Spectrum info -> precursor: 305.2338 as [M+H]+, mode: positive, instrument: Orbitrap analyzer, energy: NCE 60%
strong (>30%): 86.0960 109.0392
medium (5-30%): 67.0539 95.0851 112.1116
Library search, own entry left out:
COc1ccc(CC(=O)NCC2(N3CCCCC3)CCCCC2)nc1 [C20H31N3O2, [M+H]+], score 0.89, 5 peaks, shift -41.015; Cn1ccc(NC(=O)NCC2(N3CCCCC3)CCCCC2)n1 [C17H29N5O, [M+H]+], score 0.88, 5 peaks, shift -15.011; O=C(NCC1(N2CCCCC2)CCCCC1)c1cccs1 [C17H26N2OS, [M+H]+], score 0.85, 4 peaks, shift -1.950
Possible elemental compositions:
C17H28N4O (+0.7 ppm), C17H36S2 (+2.2 ppm), C14H29FN4O2 (-3.1 ppm), C15H33N2O2P (-4.7 ppm)
Formula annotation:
C17H28N4O
Peak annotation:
112.1116 C7H14N+, 109.0392 C5H5N2O+, 95.0851 C7H11+, 86.0960 C5H12N+, 67.0539 C5H7+
Q: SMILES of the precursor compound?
n1cc(C(=O)NCC2(N3CCCCC3)CCCCC2)c(C)[nH]1
